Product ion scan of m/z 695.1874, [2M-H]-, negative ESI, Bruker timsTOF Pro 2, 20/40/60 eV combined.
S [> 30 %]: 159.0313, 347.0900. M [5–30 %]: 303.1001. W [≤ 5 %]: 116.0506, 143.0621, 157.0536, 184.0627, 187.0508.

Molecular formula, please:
C17H12N6O3
Which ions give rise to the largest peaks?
347.0900 C17H11N6O3-; 303.1001 C16H11N6O-; 159.0313 C7H3N4O-
Give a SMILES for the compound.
O=C(O)c1cc(C(=O)Nc2ccc3[nH]nnc3c2)n(-c2ccccc2)n1
